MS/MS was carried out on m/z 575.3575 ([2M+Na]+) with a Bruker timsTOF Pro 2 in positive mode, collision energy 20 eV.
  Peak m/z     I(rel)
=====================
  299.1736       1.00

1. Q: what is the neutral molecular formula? C16H24N2O2
